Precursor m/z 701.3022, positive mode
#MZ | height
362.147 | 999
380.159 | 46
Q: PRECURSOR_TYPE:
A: [2M+Na]+
Q: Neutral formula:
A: C17H20F3N3O
Q: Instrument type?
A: Bruker timsTOF Pro 2
Q: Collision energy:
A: 20 eV
Q: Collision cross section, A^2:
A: 235.9
